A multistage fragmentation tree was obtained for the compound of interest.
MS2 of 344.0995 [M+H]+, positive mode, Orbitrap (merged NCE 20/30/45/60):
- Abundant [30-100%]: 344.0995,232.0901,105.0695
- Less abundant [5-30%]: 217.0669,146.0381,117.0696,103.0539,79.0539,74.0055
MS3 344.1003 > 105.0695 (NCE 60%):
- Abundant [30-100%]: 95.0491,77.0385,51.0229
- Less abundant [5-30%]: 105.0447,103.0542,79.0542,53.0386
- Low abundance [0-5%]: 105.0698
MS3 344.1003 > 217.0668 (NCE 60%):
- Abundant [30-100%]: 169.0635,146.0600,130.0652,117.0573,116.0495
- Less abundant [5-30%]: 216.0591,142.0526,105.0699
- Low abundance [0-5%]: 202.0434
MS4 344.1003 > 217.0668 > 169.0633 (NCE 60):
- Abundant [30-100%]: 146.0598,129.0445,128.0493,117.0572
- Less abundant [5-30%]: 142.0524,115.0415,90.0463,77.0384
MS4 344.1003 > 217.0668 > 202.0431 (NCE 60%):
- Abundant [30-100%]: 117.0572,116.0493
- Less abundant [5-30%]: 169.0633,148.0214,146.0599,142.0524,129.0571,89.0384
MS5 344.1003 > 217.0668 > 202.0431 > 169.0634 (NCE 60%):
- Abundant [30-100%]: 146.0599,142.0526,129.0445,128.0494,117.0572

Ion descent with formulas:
C16H18N5S2+ -(C8H9N5S2)-> C8H9+
C16H18N5S2+ -(C5H7N2S)-> C11H11N3S+ -(CH4S)-> C10H7N3+
C16H18N5S2+ -(C5H7N2S)-> C11H11N3S+ -(CH3)-> C10H8N3S+ -(HS)-> C10H7N3+
{"formula": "C16H17N5S2", "smiles": "c1(SC)nnc(CSc2ncccn2)n1CCc1ccccc1"}
